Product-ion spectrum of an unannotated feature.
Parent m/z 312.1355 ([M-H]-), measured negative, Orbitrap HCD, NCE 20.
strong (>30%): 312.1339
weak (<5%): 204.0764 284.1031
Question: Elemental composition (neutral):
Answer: C17H19N3O3
Question: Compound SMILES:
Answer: CCOC(=O)c1cnn2ccc(NC(=O)C3CC=CCC3)cc12
